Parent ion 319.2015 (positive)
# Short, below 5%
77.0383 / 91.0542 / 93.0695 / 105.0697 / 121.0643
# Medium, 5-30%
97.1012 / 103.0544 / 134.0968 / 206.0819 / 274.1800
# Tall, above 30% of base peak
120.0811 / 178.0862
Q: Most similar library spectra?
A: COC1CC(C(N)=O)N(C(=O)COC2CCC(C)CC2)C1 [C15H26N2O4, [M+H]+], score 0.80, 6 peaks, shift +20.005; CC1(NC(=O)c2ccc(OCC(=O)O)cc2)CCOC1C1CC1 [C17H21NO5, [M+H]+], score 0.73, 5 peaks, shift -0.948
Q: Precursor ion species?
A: [M+H]+
Q: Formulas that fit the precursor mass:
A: C18H26N2O3 (-0.4 ppm), C11H23FN8O2 (+4.5 ppm), C18H29ClF2 (+5.1 ppm), C14H22N8O (+8.1 ppm), C18H26F4 (-8.9 ppm); 17 CHNOPSFCl formulas within 10 ppm
Q: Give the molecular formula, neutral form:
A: C18H26N2O3
Q: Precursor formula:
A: C18H27N2O3+
Q: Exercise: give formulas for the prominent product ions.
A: 274.1800 C17H24NO2+; 178.0862 C10H12NO2+; 120.0811 C8H10N+
Q: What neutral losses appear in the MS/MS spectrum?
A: CH3NO (formamide (or NH3 + CO)) to 274.1800
Q: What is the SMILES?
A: CC1CCCC(OCC(=O)NC(Cc2ccccc2)C(N)=O)C1
Q: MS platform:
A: Bruker timsTOF Pro 2
Q: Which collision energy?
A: stepped 20/40/60 eV
Q: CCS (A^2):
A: 179.7
